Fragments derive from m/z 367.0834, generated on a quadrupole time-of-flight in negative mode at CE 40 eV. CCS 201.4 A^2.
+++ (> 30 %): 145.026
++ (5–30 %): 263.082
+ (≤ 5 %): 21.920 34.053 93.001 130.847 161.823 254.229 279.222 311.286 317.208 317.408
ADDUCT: [M-H]-
FORMULA: C18H16ClF3N2O
SMILES: FC(F)(F)c1ccc(CNc2ccc(C(=O)NC3CC3)c(Cl)c2)cc1
